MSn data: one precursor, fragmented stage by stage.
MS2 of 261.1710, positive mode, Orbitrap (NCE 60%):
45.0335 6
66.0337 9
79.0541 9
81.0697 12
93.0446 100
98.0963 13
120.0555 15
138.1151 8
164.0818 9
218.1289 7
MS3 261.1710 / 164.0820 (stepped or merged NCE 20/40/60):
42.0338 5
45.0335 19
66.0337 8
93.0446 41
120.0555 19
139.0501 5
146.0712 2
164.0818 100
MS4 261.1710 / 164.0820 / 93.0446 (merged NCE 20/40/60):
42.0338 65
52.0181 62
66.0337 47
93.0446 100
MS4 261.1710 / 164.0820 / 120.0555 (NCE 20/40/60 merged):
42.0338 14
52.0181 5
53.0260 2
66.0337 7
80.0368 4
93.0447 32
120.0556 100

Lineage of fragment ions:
C14H21N4O+, minus C6H11N gives C8H10N3O+, minus C3H5NO gives C5H5N2+
C14H21N4O+, minus C6H11N gives C8H10N3O+, minus C2H4O gives C6H6N3+
1. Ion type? [M+H]+
2. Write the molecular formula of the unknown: C14H20N4O
3. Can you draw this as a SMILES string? Cc1nccc(C(=O)N2CCN3CCCCC3C2)n1
